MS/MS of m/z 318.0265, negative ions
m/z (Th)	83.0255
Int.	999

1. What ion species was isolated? [M-H]-
2. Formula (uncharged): C12H9ClF3N3O2
3. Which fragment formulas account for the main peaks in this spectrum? 83.0255 C3H3N2O-
4. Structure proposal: Cc1nc(CNC(=O)c2cc(Cl)cc(C(F)(F)F)c2)no1
5. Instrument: Bruker timsTOF Pro 2
6. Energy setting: 20 eV
7. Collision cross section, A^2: 169.3
